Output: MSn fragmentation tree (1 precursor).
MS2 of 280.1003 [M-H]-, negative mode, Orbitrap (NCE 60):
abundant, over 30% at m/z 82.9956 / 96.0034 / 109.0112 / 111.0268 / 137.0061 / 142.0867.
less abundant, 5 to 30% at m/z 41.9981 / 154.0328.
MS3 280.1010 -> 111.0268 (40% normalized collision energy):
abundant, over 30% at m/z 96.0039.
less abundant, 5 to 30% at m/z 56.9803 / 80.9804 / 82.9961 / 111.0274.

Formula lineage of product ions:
C14H18NO3S- -(C8H11NO3)-> C6H7S-
Q: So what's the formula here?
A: C14H19NO3S
Q: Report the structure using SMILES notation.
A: C1CN(C(=O)CCc2ccsc2)CCC1CC(=O)O
